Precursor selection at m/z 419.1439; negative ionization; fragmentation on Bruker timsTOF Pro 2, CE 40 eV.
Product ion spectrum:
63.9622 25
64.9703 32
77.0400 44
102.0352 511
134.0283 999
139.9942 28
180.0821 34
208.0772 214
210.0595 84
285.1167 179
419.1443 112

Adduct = [M-H]-
Formula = C24H24N2O3S
Smiles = O=S(=O)(c1cccc(C(=O)NC(c2ccccc2)c2ccccc2)c1)N1CCCC1
Name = N-(diphenylmethyl)-3-(pyrrolidine-1-sulfonyl)benzamide
